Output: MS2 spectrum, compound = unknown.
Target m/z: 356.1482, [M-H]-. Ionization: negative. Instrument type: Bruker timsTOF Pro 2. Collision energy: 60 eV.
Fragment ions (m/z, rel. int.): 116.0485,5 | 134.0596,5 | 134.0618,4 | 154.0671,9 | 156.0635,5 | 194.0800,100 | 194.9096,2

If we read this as [M-H]-, the neutral should be 356.1482 + 1.0073 = 357.1555 Da.
Elemental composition C18H22F3NO3 (+0.8 ppm, RDBE 7), picked from 59 formulas within 10 ppm.
Fragment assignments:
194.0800 C8H11F3NO-, loss of C10H10O2
156.0635 C8H8F2N-, loss of C10H13FO3
154.0671 C8H9FNO-, loss of C10H12F2O2
134.0596 C8H8NO-, loss of C10H13F3O2
Assign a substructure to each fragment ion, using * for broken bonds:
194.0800 *NC(=O)C1CCCC(C(F)(F)F)C1
So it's CC(CNC(=O)C1CCCC(C(F)(F)F)C1)(C(=O)O)c1ccccc1, which fits C18H22F3NO3.
Stereo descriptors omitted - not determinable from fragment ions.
